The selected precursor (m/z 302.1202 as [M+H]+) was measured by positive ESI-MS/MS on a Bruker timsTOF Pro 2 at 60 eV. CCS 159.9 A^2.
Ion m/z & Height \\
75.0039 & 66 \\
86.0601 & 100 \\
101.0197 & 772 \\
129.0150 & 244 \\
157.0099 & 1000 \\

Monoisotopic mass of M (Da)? 301.1126
Composition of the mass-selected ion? C14H18F2NO4+
Annotate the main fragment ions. 157.0099 C7H3F2O2+, 129.0150 C6H3F2O+, 101.0197 C5H3F2+
Formula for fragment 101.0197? C5H3F2+
Name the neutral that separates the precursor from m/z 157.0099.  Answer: C7H15NO2
Proposed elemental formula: C14H17F2NO4
Note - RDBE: 6
What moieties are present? amide; phenol; methoxy; benzene ring; morpholine; aryl fluoride
Structure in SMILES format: COCCC1COCCN1C(=O)c1ccc(O)c(F)c1F
Compound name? 2,3-difluoro-4-[3-(2-methoxyethyl)morpholine-4-carbonyl]phenol
